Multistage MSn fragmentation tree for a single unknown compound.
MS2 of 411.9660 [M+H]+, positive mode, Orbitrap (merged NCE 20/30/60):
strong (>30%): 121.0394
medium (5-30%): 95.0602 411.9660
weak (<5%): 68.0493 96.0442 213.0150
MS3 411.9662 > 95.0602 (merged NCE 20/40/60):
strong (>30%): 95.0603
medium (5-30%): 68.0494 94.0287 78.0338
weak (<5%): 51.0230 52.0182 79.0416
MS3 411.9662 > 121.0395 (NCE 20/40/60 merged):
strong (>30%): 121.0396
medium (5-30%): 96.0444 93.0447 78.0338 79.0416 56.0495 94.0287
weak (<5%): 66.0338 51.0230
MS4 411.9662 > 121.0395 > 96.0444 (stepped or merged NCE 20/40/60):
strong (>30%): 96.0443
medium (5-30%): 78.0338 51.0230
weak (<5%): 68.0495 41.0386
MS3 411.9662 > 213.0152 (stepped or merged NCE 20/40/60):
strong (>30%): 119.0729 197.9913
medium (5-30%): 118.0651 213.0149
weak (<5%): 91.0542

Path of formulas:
C15H16Br2N3O+ -(C10H9Br2NO)-> C5H7N2+
C15H16Br2N3O+ -(C9H11Br2N)-> C6H5N2O+
C15H16Br2N3O+ -(C6H4BrN2O)-> C9H12BrN+
Formula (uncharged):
C15H15Br2N3O
Name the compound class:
Benzene and substituted derivatives
Annotation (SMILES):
CC(C)c1cc(Br)c(NC(=O)Nc2cccnc2)c(Br)c1
